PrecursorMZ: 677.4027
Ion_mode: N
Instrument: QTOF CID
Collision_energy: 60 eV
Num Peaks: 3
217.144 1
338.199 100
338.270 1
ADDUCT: [2M-H]-
FORMULA: C19H25N5O
PRECURSOR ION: C38H49N10O2-
FRAGMENTS: 338.199 C19H24N5O-
SMILES: O=C(c1ccccc1)N1CCC(CN2CCCC(c3nnc[nH]3)C2)C1
